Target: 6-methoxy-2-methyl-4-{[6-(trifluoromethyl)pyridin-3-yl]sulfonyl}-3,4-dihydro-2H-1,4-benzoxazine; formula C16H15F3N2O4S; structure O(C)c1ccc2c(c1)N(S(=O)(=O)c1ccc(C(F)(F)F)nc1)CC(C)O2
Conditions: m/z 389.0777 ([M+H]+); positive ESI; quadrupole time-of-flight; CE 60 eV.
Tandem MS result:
[MZ: 147.0298 | ab: 100.0; MZ: 163.0635 | ab: 57.9; MZ: 127.0237 | ab: 41.7; MZ: 150.0557 | ab: 32.4; MZ: 148.0380 | ab: 17.2; MZ: 135.0687 | ab: 15.0; MZ: 178.0873 | ab: 13.4; MZ: 135.0321 | ab: 13.2]
CCS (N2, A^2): 178.0
